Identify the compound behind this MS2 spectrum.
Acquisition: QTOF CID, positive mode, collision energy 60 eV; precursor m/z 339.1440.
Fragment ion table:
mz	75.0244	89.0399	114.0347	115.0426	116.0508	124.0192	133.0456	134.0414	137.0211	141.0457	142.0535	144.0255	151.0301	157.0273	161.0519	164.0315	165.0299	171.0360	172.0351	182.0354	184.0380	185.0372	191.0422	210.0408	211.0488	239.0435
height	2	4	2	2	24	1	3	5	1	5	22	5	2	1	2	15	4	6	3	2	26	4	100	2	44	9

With [M+H]+ as the ion type, we get M = 339.1440 - 1.0073 = 338.1367.
Taking C16H17F3N4O from the 55 candidates at 10 ppm (+3.8 ppm error, RDBE 9).
Main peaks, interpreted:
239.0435 C11H6F3N2O+, loss of C5H12N2
211.0488 C10H6F3N2+, loss of C6H12N2O
Annotation: NC1CCN(C(=O)c2cccc(-n3nccc3C(F)(F)F)c2)CC1, C16H17F3N4O
